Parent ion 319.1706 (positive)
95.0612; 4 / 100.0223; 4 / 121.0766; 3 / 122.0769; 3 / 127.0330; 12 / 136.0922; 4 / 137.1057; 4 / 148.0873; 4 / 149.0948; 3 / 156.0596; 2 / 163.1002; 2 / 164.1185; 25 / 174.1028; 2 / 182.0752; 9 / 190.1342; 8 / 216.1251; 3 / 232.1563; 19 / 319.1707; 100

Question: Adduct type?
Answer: [M+H]+
Question: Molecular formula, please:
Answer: C15H22N6S
Question: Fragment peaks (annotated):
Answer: 182.0752 C8H12N3S+; 164.1185 C9H14N3+; 127.0330 C5H7N2S+
Question: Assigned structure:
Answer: CCc1nsc(N2CCN(c3ccnc(C(C)C)n3)CC2)n1
Question: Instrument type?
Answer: Bruker timsTOF Pro 2
Question: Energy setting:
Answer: stepped 20/40/60 eV
Question: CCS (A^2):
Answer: 182.7
